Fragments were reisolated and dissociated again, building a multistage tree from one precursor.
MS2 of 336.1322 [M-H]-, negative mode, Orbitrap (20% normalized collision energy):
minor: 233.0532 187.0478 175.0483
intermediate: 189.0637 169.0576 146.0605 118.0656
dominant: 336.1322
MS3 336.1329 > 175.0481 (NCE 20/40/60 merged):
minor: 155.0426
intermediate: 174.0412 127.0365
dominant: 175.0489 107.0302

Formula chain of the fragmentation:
C17H17F3N3O- -(C10H11NO)-> C7H6F3N2-
- Which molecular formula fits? C17H18F3N3O
- Proposed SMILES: CC(NC(=O)Cn1nc(C(F)(F)F)cc1C1CC1)c1ccccc1
- Which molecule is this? 2-[5-cyclopropyl-3-(trifluoromethyl)-1H-pyrazol-1-yl]-N-(1-phenylethyl)acetamide
